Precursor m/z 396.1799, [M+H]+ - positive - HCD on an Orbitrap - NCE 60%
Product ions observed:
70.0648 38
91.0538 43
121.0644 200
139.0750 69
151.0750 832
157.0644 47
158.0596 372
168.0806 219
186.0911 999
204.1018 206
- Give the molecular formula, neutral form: C23H25NO5
- Structure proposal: COc1ccc(CCC(=O)N2CCCC3(C2)OC(=O)c2ccccc23)c(OC)c1
